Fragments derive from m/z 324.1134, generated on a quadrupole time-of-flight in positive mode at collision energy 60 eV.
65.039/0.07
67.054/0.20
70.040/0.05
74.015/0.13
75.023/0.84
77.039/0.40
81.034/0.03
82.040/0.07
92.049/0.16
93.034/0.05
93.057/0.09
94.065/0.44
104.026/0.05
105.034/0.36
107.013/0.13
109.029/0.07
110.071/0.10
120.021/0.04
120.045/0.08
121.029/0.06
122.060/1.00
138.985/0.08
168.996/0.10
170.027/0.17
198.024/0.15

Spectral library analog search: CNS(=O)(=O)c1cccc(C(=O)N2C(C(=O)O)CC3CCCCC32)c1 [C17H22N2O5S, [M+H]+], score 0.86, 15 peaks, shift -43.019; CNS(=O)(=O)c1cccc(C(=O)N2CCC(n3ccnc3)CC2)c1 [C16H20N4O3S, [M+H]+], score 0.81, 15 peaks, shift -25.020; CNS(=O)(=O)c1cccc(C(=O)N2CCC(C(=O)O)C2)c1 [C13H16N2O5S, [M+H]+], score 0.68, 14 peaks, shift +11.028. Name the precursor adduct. [M+H]+. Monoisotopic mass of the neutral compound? 323.1052. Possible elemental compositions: C13H14F5N3O (+1.3 ppm), C13H17N5O3S (+2.8 ppm), C9H16F2N7O2P (-3.1 ppm), C11H19F2N5S2 (+3.5 ppm), C19H18NO2P (-4.3 ppm); 55 CHNOPSFCl formulas within 10 ppm. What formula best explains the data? C13H17N5O3S. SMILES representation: CCn1cnnc1CNC(=O)c1cccc(S(=O)(=O)NC)c1.
